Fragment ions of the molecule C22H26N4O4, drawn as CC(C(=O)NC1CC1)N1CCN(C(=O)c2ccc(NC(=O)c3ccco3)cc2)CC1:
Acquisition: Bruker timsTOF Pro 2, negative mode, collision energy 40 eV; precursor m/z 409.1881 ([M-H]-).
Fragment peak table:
strong (>30%): 341.163 [C18H21N4O3-] 161.035 [C8H5N2O2-] 409.189 [C22H25N4O4-] 96.045 [C5H6NO-] 118.031 [C7H4NO-] 230.093 [C12H12N3O2-]
medium (5-30%): 153.104 [C8H13N2O-] 187.051 [C10H7N2O2-] 258.125 [C14H16N3O2-] 118.027 67.018 [C4H3O-]
CCS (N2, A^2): 218.1
